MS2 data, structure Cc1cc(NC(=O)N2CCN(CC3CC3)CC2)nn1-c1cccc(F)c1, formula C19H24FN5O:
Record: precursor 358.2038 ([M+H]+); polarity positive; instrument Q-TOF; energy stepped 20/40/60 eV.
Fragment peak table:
135.0488;5
141.1391;32 <C8H17N2+>
148.0565;6
149.0537;4
150.0720;2
151.0680;2
175.0663;3 <C10H8FN2+>
218.0737;100 <C11H9FN3O+>
